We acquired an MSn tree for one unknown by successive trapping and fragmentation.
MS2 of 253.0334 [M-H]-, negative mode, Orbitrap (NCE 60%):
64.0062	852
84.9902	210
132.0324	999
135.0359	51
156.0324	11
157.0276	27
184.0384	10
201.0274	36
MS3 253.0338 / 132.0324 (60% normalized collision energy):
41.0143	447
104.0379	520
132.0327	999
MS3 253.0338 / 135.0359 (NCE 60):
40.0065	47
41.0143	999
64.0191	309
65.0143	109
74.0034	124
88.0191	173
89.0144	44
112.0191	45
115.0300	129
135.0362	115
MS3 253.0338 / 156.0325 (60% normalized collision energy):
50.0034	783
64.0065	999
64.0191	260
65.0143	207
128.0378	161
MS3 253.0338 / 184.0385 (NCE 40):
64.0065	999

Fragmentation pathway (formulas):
C10H4F3N4O-, minus CF3 gives C9H4N4O-
1. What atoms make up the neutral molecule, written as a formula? C10H5F3N4O
2. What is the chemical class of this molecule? Benzenoids > Benzene and substituted derivatives > Phenylhydrazines
3. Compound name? FCCP
4. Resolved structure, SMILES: N#CC(C#N)=NNc1ccc(OC(F)(F)F)cc1
